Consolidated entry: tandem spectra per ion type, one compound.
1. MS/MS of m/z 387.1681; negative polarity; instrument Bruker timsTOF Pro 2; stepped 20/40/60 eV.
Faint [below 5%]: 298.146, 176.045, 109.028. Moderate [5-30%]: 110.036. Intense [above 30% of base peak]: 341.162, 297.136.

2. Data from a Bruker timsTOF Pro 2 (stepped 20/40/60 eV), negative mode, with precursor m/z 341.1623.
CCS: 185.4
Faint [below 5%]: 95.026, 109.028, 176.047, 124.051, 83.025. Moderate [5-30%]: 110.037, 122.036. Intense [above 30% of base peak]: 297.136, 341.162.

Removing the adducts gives 342.1699 from 387.1681 as [M+HCOO]-; 342.1696 from 341.1623 as [M-H]-.
Q: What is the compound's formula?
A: C18H22N4O3
Q: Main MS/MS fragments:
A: from the [M-H]- precursor, 297.136 C16H17N4O2-; 176.047 C8H6N3O2-; 122.036 C5H4N3O-; 110.037 C4H4N3O-; 95.026 C4H3N2O-
Q: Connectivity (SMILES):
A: CN1C(=O)CC(CNc2cncc(OCCO)n2)C1c1ccccc1
